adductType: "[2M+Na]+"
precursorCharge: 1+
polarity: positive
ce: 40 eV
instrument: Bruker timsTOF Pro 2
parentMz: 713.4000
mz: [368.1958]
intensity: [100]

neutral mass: 345.2052
formula: C19H27N3O3
